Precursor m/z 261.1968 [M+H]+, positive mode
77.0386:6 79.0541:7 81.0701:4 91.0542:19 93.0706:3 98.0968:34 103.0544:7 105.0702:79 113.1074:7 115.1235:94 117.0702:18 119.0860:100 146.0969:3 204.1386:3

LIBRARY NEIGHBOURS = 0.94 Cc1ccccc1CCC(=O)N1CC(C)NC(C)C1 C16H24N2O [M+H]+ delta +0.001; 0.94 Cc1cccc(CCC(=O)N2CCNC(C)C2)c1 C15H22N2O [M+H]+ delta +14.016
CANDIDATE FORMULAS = C13H25FN2O2 (-1.9 ppm), C16H24N2O (+2.5 ppm), C15H29ClO (-4.5 ppm), C9H21FN8 (+8.5 ppm); 5 CHNOPSFCl formulas within 10 ppm
FORMULA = C16H24N2O
FRAGMENTS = 119.0860 C9H11+; 115.1235 C6H15N2+; 105.0702 C8H9+; 98.0968 C6H12N+; 91.0542 C7H7+
GROUPS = amide, secondary amine, benzene ring, piperazine
NAME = 1-(3,5-dimethylpiperazin-1-yl)-3-(3-methylphenyl)propan-1-one
SMILES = Cc1cccc(CCC(=O)N2CC(C)NC(C)C2)c1
INSTRUMENT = Bruker timsTOF Pro 2
COLLISION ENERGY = 40 eV
CCS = 159.2
